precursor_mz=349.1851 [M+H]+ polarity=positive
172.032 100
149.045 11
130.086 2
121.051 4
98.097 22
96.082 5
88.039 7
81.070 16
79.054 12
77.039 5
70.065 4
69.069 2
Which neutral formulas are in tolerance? C15H23F3N4O2 (+1.5 ppm), C10H24ClF3N8 (+3.9 ppm), C12H24N6O6 (+6.0 ppm), C9H26ClFN8O3 (-6.4 ppm), C10H24N10O2S (-7.5 ppm); 43 CHNOPSFCl formulas within 10 ppm. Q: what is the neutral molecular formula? C15H23F3N4O2. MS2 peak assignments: 172.032 C6H4F2N3O+, 149.045 C6H5N4O+, 121.051 C5H5N4+, 98.097 C6H12N+, 96.082 C6H10N+, 81.070 C6H9+, 79.054 C6H7+, 77.039 C6H5+. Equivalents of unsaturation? 5. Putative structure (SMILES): CCCOC1CCCN(C(=O)Nc2cn(C)nc2C(F)(F)F)CC1. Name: N-[1-methyl-3-(trifluoromethyl)-1H-pyrazol-4-yl]-4-propoxyazepane-1-carboxamide. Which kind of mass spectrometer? Bruker timsTOF Pro 2. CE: 60 eV. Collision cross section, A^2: 175.5.
